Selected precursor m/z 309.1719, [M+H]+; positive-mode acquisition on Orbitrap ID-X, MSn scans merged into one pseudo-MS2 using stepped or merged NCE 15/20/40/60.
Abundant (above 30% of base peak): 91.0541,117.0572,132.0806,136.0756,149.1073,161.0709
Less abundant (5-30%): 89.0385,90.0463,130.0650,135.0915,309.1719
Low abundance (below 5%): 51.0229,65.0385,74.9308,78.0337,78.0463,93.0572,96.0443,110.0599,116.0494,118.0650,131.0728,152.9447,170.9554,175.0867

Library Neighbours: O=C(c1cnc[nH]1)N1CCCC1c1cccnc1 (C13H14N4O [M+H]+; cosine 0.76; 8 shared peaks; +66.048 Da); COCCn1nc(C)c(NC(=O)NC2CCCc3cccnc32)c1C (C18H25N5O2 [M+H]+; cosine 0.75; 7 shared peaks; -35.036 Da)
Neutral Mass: 308.1637
Formula: C18H20N4O
Precursor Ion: C18H21N4O+
Fragments: 161.0709 C9H9N2O+, 132.0806 C9H10N+, 117.0572 C8H7N+
Smiles: O=C(Nc1ccc2c(n1)CCC2)NC(c1ccccn1)C1CC1
